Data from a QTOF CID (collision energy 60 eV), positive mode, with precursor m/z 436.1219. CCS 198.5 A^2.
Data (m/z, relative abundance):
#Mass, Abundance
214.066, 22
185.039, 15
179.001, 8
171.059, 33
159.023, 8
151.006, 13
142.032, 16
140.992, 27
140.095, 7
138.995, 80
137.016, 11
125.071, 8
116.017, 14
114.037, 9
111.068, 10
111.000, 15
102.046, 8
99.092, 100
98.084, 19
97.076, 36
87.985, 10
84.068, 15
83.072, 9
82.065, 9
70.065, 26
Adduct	[M+H]+
Formula	C19H22ClN5O3S
Smiles	O=C(CN1CCN(C(=O)CSc2nnc(-c3ccccc3Cl)o2)CC1)NC1CC1
